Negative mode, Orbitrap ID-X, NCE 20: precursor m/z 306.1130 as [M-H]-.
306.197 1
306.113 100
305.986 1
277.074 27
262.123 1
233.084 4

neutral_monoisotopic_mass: 307.1208. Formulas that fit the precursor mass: C19H17NO3 (-1.8 ppm), C10H19FN5O3P (-2.2 ppm), C12H23ClN3O2P (-4.4 ppm); 19 CHNOPSFCl formulas within 5 ppm. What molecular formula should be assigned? C19H17NO3. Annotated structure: c12ccccc1cc(C(=O)Nc1ccc(OCC)cc1)c(O)c2.
